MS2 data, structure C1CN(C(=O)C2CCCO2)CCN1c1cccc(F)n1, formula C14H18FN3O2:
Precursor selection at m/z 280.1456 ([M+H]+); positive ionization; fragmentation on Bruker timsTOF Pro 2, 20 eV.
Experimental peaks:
abundant, above 30% of base peak at m/z 182.1093 [C9H13FN3+] 280.1463 [C14H19FN3O2+].
less abundant, 5-30% at m/z 71.0504 [C4H7O+] 139.0674 [C7H8FN2+] 252.1517 [C13H19FN3O+].
low abundance, below 5% at m/z 180.0937 [C9H11FN3+].
Ion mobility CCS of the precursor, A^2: 162.6
